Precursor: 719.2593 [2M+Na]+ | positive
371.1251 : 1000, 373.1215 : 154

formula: C17H21ClN4O2
instrument: Bruker timsTOF Pro 2
collision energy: 20 eV
ccs: 245.8
